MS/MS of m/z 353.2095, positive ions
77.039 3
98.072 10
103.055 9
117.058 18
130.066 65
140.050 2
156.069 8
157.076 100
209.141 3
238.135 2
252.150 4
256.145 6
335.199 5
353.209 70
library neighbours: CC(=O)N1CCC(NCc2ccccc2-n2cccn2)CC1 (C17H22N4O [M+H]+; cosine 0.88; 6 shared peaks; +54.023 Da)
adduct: [M+H]+
formula: C19H24N6O
fragments: 335.199 C19H23N6+; 256.145 C15H18N3O+; 252.150 C16H18N3+; 157.076 C10H9N2+; 156.069 C10H8N2+; 98.072 C4H8N3+
diagnostic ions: 77.039 = phenyl
groups: alcohol; tertiary amine; benzene ring; piperidine; pyrazole
smiles: Cn1cnnc1CC1(O)CCCN(Cc2ccnn2-c2ccccc2)C1
instrument: Bruker timsTOF Pro 2
collision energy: stepped 20/40/60 eV
ccs: 180.5
